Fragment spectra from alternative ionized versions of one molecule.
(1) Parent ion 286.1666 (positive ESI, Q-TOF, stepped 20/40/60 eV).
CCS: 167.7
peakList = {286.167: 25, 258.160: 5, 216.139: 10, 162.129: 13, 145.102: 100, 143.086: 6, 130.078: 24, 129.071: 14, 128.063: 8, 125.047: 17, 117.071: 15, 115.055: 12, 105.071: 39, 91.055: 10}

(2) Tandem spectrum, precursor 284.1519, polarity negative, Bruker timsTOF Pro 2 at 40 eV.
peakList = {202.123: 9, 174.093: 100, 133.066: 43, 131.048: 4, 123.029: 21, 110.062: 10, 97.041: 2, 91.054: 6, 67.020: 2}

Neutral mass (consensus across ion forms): 285.1593 from 286.1666 as [M+H]+, 285.1592 from 284.1519 as [M-H]-
1. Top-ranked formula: C15H19N5O
2. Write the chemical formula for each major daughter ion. from the [M+H]+ precursor, 145.102 C11H13+; 130.078 C10H10+; 125.047 C4H5N4O+; 117.071 C9H9+; 105.071 C8H9+
3. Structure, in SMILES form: c1(C2CCCN2C(=O)CCc2nn[nH]n2)ccc(C)cc1
